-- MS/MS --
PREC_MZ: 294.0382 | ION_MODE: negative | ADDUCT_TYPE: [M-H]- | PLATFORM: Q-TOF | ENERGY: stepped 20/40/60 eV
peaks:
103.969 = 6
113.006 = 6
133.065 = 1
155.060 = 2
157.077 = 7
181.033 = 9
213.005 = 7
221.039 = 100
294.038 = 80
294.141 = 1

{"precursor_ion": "C12H12N3O2S2-", "fragments": "181.033 C9H9O2S-; 113.006 C5H5OS-", "formula": "C12H13N3O2S2", "groups": "sulfonamide; benzene ring", "smiles": "O=S(=O)(Nc1nnc(C)s1)c1ccc2c(c1)CCC2"}
